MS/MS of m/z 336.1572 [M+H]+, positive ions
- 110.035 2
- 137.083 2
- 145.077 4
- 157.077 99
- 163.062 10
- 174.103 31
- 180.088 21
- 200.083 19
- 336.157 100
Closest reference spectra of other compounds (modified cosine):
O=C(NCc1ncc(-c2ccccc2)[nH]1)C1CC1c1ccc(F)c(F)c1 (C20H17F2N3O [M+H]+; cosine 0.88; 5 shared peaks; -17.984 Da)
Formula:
C17H17N7O
What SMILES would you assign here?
N#CCCn1ccc(NC(=O)NCc2ncc(-c3ccccc3)[nH]2)n1
Instrument:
Bruker timsTOF Pro 2
CE:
20 eV
CCS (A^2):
180.3
